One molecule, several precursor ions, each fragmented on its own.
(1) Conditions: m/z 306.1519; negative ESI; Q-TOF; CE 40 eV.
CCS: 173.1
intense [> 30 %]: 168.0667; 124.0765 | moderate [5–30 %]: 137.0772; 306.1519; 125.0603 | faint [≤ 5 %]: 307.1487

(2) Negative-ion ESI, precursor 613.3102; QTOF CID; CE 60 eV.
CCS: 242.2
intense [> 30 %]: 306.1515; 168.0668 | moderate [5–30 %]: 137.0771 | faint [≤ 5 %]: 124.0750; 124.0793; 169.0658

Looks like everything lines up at 307.1592 from 306.1519 as [M-H]-; 307.1587 from 613.3102 as [2M-H]- neutral.
Q: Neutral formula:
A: C17H22FNO3
Q: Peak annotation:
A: from the [2M-H]- precursor, 306.1515 C17H21FNO3-, 168.0668 C8H10NO3-, 137.0771 C9H10F-, 124.0750 C7H10NO-
Q: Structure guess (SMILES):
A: CC(C)(C(=O)NC1CCC(C(=O)O)CC1)c1cccc(F)c1
